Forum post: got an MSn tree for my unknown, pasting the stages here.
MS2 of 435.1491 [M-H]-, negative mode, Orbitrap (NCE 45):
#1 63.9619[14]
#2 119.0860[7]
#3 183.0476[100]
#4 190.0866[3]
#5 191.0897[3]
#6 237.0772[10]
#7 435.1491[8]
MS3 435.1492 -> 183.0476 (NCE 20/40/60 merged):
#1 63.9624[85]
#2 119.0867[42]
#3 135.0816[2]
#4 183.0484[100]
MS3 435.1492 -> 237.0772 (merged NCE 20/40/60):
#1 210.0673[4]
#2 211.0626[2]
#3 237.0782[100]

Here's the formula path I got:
C23H23N4O3S- -(C14H12N4O)-> C9H11O2S-
C23H23N4O3S- -(C10H14O2S)-> C13H9N4O-
Q: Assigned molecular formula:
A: C23H24N4O3S
Q: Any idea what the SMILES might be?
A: COc1ccc2nc(-c3ccc(C)c(NS(=O)(=O)c4cc(C)c(C)cc4C)c3)cn2n1
